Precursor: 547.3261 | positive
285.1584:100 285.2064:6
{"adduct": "[2M+Na]+", "neutral_mass": "262.1681", "formula": "C15H22N2O2", "fragments": "285.1584 C15H22N2NaO2+", "instrument": "Bruker timsTOF Pro 2", "collision_energy": "20 eV", "ccs": "235.3"}
